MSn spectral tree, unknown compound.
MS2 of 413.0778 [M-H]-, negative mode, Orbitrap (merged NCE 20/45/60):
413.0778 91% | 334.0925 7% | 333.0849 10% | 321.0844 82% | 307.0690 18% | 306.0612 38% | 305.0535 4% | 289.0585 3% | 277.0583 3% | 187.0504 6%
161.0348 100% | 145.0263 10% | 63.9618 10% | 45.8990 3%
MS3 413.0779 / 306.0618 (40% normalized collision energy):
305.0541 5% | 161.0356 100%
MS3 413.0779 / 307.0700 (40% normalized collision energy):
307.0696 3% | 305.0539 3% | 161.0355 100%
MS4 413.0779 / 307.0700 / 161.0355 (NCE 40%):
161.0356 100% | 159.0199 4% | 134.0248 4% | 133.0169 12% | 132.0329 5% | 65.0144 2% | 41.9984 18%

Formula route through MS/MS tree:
C18H16F3N2O4S-, minus C3H6O2S gives C15H10F3N2O2-, minus C7H5F3 gives C8H5N2O2-
Formula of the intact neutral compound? C18H17F3N2O4S
Candidate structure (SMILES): COc1ccc(N2CCCS2(=O)=O)cc1NC(=O)c1cccc(C(F)(F)F)c1
